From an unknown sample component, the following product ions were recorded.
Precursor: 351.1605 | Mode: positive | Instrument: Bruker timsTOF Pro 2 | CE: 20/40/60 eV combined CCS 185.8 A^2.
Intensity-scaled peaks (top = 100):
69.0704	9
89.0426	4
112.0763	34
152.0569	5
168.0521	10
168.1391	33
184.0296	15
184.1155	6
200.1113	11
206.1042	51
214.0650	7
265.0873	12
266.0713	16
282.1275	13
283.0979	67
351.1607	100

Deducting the [M+H]+ adduct from the precursor gives 351.1605 - 1.0073 = 350.1532 Da.
Within 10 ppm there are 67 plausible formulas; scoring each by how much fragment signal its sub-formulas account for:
C12H23FN6O3S -1.2 ppm, 100%
C15H22N6O2S +2.1 ppm, 100%
C13H27N4O3PS -2.6 ppm, 100%
C14H27ClN4O2S -3.1 ppm, 95%
Tied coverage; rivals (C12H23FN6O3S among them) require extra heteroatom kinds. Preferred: C15H22N6O2S, +2.1 ppm, RDBE 8.
Reading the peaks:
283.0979 C10H15N6O2S+, loss of C5H8
282.1275 C13H20N3O2S+, loss of C2H3N3
266.0713 C10H12N5O2S+, loss of C5H11N
265.0873 C10H13N6OS+, loss of C5H10O
184.0296 C5H6N5OS+, loss of C10H17NO
168.1391 C10H18NO+, loss of C5H5N5OS
112.0763 C6H10NO+, loss of C9H13N5OS
Which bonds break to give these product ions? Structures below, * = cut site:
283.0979 *NC(=O)C(Sc1nnc(Cn2cncn2)o1)C(C)C
282.1275 *Cc1nnc(SC(C(=O)NC2CCCC2)C(C)C)o1
266.0713 *C(=O)C(Sc1nnc(Cn2cncn2)o1)C(C)C
184.0296 *Sc1nnc(Cn2cncn2)o1
Solution: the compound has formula C15H22N6O2S and SMILES CC(C)C(Sc1nnc(Cn2cncn2)o1)C(=O)NC1CCCC1.
